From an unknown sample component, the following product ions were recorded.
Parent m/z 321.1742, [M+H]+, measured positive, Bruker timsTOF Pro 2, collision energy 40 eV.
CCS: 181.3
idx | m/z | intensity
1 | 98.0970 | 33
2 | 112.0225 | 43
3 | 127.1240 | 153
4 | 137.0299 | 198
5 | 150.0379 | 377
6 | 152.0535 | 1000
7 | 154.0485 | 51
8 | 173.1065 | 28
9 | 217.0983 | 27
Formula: C16H24N4OS
Smiles: Cc1cnc(C(NC(=O)N2CCN(C3CC3)CC2)C2CC2)s1
